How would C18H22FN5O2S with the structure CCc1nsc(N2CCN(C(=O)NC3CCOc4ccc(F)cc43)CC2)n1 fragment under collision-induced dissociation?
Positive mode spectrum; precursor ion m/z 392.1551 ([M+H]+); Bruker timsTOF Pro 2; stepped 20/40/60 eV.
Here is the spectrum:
(151.0564,1.00) C9H8FO+|(123.0615,0.28) C8H8F+|(242.1077,0.28)|(199.1023,0.27)|(103.0552,0.20)|(392.1557,0.15) C18H23FN5O2S+|(225.0814,0.09)|(156.0601,0.04)|(77.0392,0.03)|(127.0339,0.02)
Collision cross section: 185.0
